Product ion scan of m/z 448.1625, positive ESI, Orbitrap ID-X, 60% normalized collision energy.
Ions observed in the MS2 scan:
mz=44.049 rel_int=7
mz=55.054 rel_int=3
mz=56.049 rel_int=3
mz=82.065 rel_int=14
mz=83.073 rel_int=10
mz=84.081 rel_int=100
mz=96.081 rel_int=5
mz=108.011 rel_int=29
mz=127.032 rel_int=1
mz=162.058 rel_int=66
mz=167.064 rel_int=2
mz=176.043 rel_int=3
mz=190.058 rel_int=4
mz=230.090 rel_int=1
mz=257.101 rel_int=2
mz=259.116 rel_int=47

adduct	[M+H]+
formula	C18H24F3N5O3S
smiles	CS(=O)(=O)N1CCC(C(=O)N2CC3CN(c4nccc(C(F)(F)F)n4)CC3C2)CC1
